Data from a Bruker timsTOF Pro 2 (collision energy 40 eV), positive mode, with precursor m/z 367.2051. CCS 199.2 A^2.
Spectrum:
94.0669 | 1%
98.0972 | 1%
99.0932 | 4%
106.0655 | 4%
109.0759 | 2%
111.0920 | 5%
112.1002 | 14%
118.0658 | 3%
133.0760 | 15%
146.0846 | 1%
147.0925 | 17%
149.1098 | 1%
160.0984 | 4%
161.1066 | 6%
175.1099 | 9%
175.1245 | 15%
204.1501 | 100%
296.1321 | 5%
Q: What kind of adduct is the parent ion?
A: [M+H]+
Q: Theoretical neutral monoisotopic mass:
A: 366.1968
Q: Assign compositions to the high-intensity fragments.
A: 204.1501 C12H18N3+; 175.1245 C11H15N2+; 147.0925 C9H11N2+; 133.0760 C8H9N2+; 112.1002 C6H12N2+
Q: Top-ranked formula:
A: C20H23FN6
Q: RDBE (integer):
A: 12
Q: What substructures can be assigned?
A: tertiary amine, aniline nitrogen, benzene ring, pyridine, piperazine, pyrimidine, aryl fluoride
Q: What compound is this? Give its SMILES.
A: CCN1CCN(c2ccc(CNc3ncnc4c(F)cccc34)cn2)CC1
